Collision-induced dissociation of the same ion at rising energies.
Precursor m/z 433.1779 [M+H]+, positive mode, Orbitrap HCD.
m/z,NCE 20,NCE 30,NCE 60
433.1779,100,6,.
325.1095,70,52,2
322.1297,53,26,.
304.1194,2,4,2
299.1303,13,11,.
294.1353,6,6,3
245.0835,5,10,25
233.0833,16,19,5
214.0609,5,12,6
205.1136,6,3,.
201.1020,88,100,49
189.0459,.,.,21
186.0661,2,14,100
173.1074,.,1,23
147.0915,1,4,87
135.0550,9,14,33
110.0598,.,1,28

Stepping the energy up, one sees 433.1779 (C23H22FN6O2+) lose its lead to 186.0661 (C10H8N3O+).
- Assigned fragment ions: 325.1095 C17H14FN4O2+; 322.1297 C17H16N5O2+; 299.1303 C16H16FN4O+; 245.0835 C12H10FN4O+; 214.0609 C11H8N3O2+; 201.1020 C12H13N2O+; 186.0661 C10H8N3O+; 173.1074 C11H13N2+
- MolecularFormula: C23H21FN6O2
- Annotation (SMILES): C1CCC(C(=O)Nc2cccc(C)n2)CN1c1ncnc2onc(-c3ccc(F)cc3)c12
